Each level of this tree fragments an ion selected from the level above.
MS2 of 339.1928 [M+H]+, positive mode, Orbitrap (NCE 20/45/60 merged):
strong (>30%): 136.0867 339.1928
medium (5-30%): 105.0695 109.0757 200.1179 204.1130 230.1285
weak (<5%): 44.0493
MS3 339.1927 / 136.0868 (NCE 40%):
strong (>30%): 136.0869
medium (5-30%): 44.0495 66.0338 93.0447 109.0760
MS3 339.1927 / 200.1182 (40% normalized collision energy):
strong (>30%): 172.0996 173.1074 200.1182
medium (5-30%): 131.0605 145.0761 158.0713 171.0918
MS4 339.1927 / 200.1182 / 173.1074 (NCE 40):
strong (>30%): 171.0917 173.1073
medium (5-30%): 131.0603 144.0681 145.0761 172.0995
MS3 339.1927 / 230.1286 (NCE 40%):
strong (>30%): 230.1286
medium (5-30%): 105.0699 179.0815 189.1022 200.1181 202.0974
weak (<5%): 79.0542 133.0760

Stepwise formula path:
C18H23N6O+, minus C11H13N3O gives C7H10N3+
C18H23N6O+, minus C6H9N3O gives C12H14N3+, minus CHN gives C11H13N2+
C18H23N6O+, minus C5H7N3 gives C13H16N3O+
{"formula": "C18H22N6O", "smiles": "Cc1cncnc1N1CCN(C(=O)c2cc3c(nn2)CCCC3)CC1"}
